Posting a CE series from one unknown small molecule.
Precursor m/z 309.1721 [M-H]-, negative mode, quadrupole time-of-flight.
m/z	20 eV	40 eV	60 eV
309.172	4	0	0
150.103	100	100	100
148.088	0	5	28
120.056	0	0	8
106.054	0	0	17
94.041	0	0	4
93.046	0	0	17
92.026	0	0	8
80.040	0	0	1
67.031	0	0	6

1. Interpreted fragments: 150.103 C8H12N3-, 148.088 C8H10N3-, 106.054 C6H6N2-, 93.046 C5H5N2-
2. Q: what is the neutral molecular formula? C18H22N4O
3. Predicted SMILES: [nH]1ccnc1C1CCCCN1C(=O)NC1CCc2ccccc21
